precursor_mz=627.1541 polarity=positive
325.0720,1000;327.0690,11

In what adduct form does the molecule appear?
[2M+Na]+
Elemental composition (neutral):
C16H15ClN2O2
Instrument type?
Bruker timsTOF Pro 2
Collision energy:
20/40/60 eV combined
Collision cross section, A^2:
232.4
